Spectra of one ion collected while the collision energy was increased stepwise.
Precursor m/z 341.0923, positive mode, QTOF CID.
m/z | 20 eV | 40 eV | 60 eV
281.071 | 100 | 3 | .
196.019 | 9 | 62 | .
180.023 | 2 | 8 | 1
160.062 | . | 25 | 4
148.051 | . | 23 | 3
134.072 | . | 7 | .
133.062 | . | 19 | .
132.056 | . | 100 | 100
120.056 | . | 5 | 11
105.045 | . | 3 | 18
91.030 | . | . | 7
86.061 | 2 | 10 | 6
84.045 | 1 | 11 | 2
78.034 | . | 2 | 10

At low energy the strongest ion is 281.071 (C11H13N4O3S+), but at high energy 132.056 (C7H6N3+) outgrows it.
Question: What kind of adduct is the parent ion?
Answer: [M+H]+
Question: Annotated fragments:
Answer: 281.071 C11H13N4O3S+; 196.019 C7H6N3O2S+; 132.056 C7H6N3+; 120.056 C6H6N3+; 86.061 C4H8NO+; 84.045 C4H6NO+
Question: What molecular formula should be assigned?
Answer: C13H16N4O5S
Question: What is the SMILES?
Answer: c1(S(=O)(=O)N2CCOCC2CC(=O)O)cnc2c(cnn2C)c1
